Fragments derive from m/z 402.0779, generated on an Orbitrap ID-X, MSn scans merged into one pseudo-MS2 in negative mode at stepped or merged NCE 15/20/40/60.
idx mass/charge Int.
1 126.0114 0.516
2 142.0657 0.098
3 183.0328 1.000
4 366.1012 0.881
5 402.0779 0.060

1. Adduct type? [M+Cl]-
2. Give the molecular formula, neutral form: C20H18ClN3O2
3. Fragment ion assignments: 366.1012 C20H17ClN3O2-, 183.0328 C8H8ClN2O-, 142.0657 C10H8N-, 126.0114 C6H5ClN-
4. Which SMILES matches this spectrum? O=C(CCc1ccc2ccccc2n1)NCC(=O)Nc1ccc(Cl)cc1
5. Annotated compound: N-{[(4-chlorophenyl)carbamoyl]methyl}-3-(quinolin-2-yl)propanamide
